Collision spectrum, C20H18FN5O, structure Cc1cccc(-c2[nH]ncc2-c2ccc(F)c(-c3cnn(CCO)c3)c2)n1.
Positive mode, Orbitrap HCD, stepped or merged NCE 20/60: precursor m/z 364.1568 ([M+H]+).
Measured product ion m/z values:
mz,intensity
364.1566,999
304.1256,112
225.0950,91
110.0598,75
320.1314,72
292.1245,69
332.1318,68
92.0493,67
272.1190,63
249.0950,59
133.0759,57
94.0649,54
